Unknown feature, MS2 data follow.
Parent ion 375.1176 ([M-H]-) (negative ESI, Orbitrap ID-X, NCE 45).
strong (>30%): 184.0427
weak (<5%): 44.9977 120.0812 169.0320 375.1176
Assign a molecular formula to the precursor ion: C19H20FN2O3S-
Note: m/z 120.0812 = C8H10N-
Which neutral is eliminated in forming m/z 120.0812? C11H10FNO3S
From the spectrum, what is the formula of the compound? C19H21FN2O3S
Anyone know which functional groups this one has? lactam, sulfonamide, benzene ring, aryl fluoride
Structure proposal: Cc1ccc(S(=O)(=O)NCC2CC(=O)N(c3ccc(F)cc3)C2)cc1C
